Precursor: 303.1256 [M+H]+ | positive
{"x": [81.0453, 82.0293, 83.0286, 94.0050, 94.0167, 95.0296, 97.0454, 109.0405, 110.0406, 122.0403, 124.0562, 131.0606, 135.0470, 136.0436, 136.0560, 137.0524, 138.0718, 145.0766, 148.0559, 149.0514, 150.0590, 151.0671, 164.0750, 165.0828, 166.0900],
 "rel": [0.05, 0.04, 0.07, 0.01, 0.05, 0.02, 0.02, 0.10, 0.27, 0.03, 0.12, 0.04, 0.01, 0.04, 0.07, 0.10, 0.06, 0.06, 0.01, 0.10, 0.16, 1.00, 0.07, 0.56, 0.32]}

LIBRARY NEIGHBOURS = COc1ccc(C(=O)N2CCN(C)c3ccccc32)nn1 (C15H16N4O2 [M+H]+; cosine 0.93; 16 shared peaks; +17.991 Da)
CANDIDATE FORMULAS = C7H17ClF2N8O (+0.4 ppm), C15H15FN4O2 (+1.4 ppm), C14H22O5S (-1.6 ppm), C11H20F2O7 (+2.0 ppm), C12H19ClF4N2 (+3.4 ppm); 42 CHNOPSFCl formulas within 10 ppm
FORMULA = C15H15FN4O2
NAME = 6-fluoro-4-(6-methoxypyridazine-3-carbonyl)-1-methyl-1,2,3,4-tetrahydroquinoxaline
SMILES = COc1ccc(C(=O)N2CCN(C)c3ccc(F)cc32)nn1
INSTRUMENT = Bruker timsTOF Pro 2
COLLISION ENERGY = 60 eV
CCS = 164.4
